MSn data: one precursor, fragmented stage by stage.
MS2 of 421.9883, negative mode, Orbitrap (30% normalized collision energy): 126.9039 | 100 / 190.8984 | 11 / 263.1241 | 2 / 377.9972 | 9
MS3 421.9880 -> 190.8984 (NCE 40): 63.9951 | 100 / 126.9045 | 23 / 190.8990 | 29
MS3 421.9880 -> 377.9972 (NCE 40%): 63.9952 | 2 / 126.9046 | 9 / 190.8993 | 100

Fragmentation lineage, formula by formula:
C17H13INO4- -(CO2)-> C16H13INO2-
Adduct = [M-H]-
Formula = C17H14INO4
Smiles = CC(C)c1cc2oc(=O)c(I)c(O)c2c(=O)n1-c1ccccc1
